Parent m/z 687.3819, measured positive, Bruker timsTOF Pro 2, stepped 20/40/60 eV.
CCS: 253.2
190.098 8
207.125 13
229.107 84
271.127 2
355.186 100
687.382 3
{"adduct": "[2M+Na]+", "neutral_mass": "332.1961", "formula": "C16H24N6O2", "precursor_ion": "C32H48N12NaO4+", "rdbe": "8", "smiles": "CCCCc1nc(CN2CCCC(c3cc(C(N)=O)[nH]n3)C2)no1"}
